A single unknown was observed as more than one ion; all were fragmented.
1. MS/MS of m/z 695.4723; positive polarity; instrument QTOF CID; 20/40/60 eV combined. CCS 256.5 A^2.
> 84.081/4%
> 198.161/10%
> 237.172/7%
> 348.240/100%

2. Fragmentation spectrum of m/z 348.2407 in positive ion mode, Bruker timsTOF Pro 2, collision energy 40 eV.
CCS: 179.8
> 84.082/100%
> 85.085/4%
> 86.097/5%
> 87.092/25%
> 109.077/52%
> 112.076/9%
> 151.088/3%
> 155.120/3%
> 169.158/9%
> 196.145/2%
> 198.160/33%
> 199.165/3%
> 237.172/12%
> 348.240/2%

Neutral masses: 347.2325 from 695.4723 as [2M+H]+, 347.2334 from 348.2407 as [M+H]+.
From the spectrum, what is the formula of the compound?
C18H29N5O2
Fragment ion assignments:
from the [M+H]+ precursor, 237.172 C12H21N4O+; 198.160 C10H20N3O+; 109.077 C6H9N2+; 87.092 C4H11N2+; 84.082 C5H10N+
Write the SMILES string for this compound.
Cc1n[nH]c(C)c1CCC(=O)N1CCN(C2CCCCNC2=O)CC1
